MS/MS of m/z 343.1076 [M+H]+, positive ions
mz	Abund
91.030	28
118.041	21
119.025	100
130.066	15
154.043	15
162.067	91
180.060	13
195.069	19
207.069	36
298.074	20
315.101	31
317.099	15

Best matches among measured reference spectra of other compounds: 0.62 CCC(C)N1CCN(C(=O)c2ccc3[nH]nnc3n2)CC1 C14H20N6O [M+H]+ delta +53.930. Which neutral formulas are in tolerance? C21H14N2O3 (-0.3 ppm), C16H15ClN6O (+2.2 ppm), C7H16F5N6O2P (+3.1 ppm), C11H20F5O4P (-4.7 ppm), C21H17ClF2 (+4.8 ppm); 89 CHNOPSFCl formulas within 10 ppm. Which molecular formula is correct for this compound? C16H15ClN6O. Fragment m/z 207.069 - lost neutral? C5H4N4O. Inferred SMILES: O=C(c1ccc2nnnn2c1)N1CCNC(c2ccc(Cl)cc2)C1. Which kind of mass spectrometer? Bruker timsTOF Pro 2. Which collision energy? stepped 20/40/60 eV. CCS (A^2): 188.2.
